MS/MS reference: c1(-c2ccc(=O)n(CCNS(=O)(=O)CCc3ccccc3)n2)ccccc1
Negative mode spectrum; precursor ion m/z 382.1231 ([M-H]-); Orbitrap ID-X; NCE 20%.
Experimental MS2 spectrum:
(278.059, 100), (185.071, 51), (171.055, 50), (80.964, 15)
